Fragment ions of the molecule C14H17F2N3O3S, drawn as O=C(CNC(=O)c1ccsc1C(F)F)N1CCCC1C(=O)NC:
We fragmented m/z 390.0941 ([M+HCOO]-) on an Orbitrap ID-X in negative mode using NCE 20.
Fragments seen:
above 30% of base peak: m/z 344.089 [C14H16F2N3O3S-]
5-30%: m/z 153.067 [C7H9N2O2-]; 215.994; 304.076 [C14H14N3O3S-]
below 5%: m/z 150.002 [C7H4NOS-]; 190.015; 229.045; 286.066 [C14H12N3O2S-]
